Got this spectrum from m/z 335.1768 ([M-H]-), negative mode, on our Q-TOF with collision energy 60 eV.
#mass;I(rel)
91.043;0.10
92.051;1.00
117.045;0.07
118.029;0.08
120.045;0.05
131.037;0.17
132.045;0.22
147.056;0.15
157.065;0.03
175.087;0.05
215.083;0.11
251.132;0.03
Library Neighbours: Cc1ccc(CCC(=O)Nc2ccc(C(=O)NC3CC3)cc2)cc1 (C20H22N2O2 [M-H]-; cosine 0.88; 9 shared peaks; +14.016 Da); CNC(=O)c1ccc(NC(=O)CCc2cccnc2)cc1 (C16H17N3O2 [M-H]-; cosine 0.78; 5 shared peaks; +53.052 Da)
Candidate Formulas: C21H24N2O2 (+0.9 ppm), C16H25ClN6 (+3.4 ppm), C14H29N2O5P (+7.9 ppm), C9H21F5N8 (+9.3 ppm); 32 CHNOPSFCl formulas within 10 ppm
Formula: C21H24N2O2
Fragments: 215.083 C12H11N2O2-; 147.056 C8H7N2O-; 132.045 C8H6NO-; 131.037 C8H5NO-; 118.029 C7H4NO-; 117.045 C7H5N2-; 92.051 C6H6N-; 91.043 C6H5N-
Name: N-cyclopropyl-4-[3-(2,4-dimethylphenyl)propanamido]benzamide
Smiles: Cc1cc(C)ccc1CCC(=O)Nc1ccc(C(=O)NC2CC2)cc1
